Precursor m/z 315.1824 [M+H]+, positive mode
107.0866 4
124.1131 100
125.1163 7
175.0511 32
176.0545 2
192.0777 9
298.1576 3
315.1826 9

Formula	C17H22N4O2
Fragments	192.0777 C9H10N3O2+, 175.0511 C9H7N2O2+, 124.1131 C8H14N+
Smiles	Cn1cc(-c2ccoc2C(=O)NC2CCC3(CC2)CC3N)cn1
Instrument	Bruker timsTOF Pro 2
Collision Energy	20 eV
Ccs	175.0
